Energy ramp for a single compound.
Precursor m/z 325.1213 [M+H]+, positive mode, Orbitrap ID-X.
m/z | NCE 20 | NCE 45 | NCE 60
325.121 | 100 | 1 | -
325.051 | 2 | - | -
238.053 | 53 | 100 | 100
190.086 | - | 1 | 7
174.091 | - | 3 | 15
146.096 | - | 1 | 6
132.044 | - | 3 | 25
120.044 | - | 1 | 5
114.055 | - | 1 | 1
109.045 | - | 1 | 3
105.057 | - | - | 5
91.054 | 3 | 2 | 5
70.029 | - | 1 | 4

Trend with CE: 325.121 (C15H21N2O4S+) dominant early, 238.053 (C11H12NO3S+) dominant late.
{"fragments": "238.053 C11H12NO3S+; 174.091 C11H12NO+; 132.044 C8H6NO+", "formula": "C15H20N2O4S", "smiles": "O=C(c1ccc(N2CCCCS2(=O)=O)cc1)N1CCOCC1"}
